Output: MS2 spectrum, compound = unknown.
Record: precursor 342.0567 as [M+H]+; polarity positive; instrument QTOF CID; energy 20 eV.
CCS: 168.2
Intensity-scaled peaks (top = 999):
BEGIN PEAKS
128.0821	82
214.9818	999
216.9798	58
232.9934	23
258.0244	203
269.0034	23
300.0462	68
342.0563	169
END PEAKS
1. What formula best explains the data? C12H16BrN5O2
2. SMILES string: Cc1nc(CN(C)C(=O)c2[nH]nc(C(C)C)c2Br)no1
